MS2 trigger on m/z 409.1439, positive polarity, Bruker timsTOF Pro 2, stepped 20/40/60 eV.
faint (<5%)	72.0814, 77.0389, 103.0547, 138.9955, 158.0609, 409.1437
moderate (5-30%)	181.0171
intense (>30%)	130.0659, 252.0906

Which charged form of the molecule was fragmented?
[M+H]+
Chemical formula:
C22H21ClN4O2
Groups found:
amide; benzene ring; indole; aryl chloride
Q: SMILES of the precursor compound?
CCCN(Cc1nnc(-c2ccccc2Cl)o1)C(=O)Cc1c[nH]c2ccccc12
Known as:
N-{[5-(2-chlorophenyl)-1,3,4-oxadiazol-2-yl]methyl}-2-(1H-indol-3-yl)-N-propylacetamide
